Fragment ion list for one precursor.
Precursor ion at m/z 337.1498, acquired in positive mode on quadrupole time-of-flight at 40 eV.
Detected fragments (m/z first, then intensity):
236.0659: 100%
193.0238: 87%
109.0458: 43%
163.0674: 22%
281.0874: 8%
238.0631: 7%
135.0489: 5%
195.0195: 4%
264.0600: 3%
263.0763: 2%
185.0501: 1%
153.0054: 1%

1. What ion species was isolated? [M+H]+
2. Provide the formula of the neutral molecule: C16H21FN4OS
3. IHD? 8
4. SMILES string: CN(CC(=O)NC(C)(C)C)c1nnc(Cc2ccccc2F)s1
5. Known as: N-tert-butyl-2-({5-[(2-fluorophenyl)methyl]-1,3,4-thiadiazol-2-yl}(methyl)amino)acetamide
